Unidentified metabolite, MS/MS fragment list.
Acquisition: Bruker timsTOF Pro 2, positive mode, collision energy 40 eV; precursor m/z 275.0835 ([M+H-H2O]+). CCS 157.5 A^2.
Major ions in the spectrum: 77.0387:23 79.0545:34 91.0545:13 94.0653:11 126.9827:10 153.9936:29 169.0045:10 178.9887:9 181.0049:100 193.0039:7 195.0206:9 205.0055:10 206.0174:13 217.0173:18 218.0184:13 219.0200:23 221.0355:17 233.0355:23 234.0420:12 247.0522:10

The [M+H-H2O]+ assignment implies a neutral mass of 275.0835 + 17.0033 = 292.0868 Da.
How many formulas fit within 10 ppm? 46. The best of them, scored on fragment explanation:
C11H18Cl2N4O +3.5 ppm, 93%
C12H15F3N2OS +3.7 ppm, 93%
C10H18ClN4O2P +4.1 ppm, 93%
Peak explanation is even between C12H15F3N2OS and C11H18Cl2N4O. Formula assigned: C12H15F3N2OS (+3.7 ppm, RDBE 5).
Major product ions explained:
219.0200 C8H6F3N2S+, loss of C4H8
181.0049 C5H4F3N2S+, loss of C7H10
153.9936 C4H3F3NS+, loss of C8H11N
79.0545 C6H7+, loss of C6H7F3N2S
77.0387 C6H5+, loss of C6H9F3N2S
Which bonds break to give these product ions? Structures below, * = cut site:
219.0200 *CCCN(C*)c1ncc(C(F)(F)F)s1
153.9936 *c1ncc(C(F)(F)F)s1
Structure: OC1(C2CC2)CCCN(c2ncc(C(F)(F)F)s2)C1 (C12H15F3N2OS).
